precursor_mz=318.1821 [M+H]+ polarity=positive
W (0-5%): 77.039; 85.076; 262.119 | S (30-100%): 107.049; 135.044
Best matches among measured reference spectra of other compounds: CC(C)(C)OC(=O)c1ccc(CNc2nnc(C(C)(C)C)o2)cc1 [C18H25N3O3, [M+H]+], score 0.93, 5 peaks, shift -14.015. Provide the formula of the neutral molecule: C17H23N3O3. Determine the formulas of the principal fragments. 135.044 C8H7O2+; 107.049 C7H7O+. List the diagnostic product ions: 77.039 = phenyl. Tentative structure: CC(C)(C)OC(=O)c1ccc(CNc2nnc(CCC)o2)cc1. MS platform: Bruker timsTOF Pro 2. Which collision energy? 40 eV. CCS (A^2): 187.4.
